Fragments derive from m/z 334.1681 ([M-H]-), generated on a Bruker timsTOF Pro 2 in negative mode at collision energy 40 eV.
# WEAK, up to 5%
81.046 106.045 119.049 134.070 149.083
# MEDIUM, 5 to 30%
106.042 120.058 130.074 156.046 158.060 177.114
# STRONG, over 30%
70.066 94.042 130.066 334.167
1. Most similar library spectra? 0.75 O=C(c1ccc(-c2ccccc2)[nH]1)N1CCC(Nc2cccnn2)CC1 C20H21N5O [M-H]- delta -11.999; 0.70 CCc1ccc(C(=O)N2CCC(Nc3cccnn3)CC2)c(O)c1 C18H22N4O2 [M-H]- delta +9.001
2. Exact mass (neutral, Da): 335.1746
3. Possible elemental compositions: C16H30FNOS2 (+0.3 ppm), C16H22FN5O2 (-1.1 ppm), C19H21N5O (+2.3 ppm), C11H25F4N5S (-3.9 ppm), C16H31ClNO2P (-8.1 ppm); 26 CHNOPSFCl formulas within 10 ppm
4. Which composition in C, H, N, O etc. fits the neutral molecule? C19H21N5O
5. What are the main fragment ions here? 177.114 C9H13N4-, 130.066 C9H8N-, 120.058 C6H6N3-, 94.042 C4H4N3-, 70.066 C4H8N-
6. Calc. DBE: 12
7. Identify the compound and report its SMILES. Cc1[nH]c2ccccc2c1C(=O)N1CCCN(c2cccnn2)CC1
8. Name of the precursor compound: 2-methyl-3-[4-(pyridazin-3-yl)-1,4-diazepane-1-carbonyl]-1H-indole
